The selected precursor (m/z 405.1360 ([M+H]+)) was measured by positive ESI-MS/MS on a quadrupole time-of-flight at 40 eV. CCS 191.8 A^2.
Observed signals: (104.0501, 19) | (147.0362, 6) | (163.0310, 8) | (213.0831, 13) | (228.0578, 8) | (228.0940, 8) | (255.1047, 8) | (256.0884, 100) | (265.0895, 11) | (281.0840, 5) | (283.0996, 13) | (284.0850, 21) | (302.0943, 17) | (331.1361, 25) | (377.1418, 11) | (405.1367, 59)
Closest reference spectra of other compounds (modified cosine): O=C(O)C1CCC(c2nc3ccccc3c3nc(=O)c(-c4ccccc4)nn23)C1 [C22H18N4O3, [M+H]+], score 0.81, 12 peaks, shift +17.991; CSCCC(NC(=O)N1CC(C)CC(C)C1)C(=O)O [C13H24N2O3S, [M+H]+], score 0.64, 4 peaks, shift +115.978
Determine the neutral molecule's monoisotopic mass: 404.1285
Give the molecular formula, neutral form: C22H17FN4O3
What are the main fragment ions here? 377.1418 C21H18FN4O2+, 331.1361 C20H16FN4+, 283.0996 C15H12FN4O+
Losses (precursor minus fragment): CO (carbon monoxide) to 377.1418
2D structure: O=C(O)C1CCC(c2nc3cc(F)ccc3c3nc(=O)c(-c4ccccc4)nn23)C1
